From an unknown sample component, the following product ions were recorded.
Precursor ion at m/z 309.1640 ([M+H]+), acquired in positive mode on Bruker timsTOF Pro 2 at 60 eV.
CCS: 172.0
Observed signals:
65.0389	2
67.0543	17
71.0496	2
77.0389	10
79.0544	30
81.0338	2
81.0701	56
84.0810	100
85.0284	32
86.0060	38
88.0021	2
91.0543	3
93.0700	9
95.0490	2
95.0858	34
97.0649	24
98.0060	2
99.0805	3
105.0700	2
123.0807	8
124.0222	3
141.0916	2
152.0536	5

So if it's [M+H]+, the molecule itself is 309.1640 - 1.0073 = 308.1567 Da.
Mass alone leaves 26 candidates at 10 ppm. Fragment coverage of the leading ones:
C13H25FN2O3S -0.9 ppm, 93%
C16H24N2O2S +2.8 ppm, 99%
C13H22F2N2O4 +6.4 ppm, 83%
C9H21FN8OS +7.8 ppm, 91%
C13H20N6O3 -9.6 ppm, 87%
Fragment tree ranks C16H24N2O2S first (+2.8 ppm, RDBE 6).
Top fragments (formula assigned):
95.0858 C7H11+, loss of C9H14N2O2S
86.0060 C3H4NS+, loss of C13H21NO2
85.0284 C4H5O2+, loss of C12H20N2S
84.0810 C5H10N+, loss of C11H15NO2S; tetrahydropyridinium (piperidine type)
81.0701 C6H9+, loss of C10H16N2O2S
Output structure O=C(CCC1CCCCO1)N1CCCCC1c1nccs1, formula C16H24N2O2S.
